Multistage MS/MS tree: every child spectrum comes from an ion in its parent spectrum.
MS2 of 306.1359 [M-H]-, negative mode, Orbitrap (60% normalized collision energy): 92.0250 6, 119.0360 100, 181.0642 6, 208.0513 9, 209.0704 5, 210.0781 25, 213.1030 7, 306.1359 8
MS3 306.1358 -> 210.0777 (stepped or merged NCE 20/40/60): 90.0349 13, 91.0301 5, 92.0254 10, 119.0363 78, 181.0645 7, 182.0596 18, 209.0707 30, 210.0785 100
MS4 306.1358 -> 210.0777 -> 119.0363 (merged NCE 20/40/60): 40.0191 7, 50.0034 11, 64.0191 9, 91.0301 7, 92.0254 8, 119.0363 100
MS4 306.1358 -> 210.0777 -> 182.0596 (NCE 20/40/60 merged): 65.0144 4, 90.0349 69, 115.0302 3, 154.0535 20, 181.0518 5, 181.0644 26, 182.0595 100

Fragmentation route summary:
C17H16N5O- -(C6H8O)-> C11H8N5- -(C6H5N)-> C5H3N4-
C17H16N5O- -(C6H8O)-> C11H8N5- -(CH2N)-> C10H6N4-
Q: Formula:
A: C17H17N5O
Q: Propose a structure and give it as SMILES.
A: O=C(Nc1cccc(-c2ccc3nncn3n2)c1)C1CCCC1
